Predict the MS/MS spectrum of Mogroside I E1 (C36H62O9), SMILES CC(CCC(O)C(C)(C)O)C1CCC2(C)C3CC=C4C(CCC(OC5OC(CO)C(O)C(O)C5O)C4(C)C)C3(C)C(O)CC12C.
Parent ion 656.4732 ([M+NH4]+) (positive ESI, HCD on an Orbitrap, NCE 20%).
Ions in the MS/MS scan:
- Dominant (> 30 %): 459.3829	441.3728	423.3623
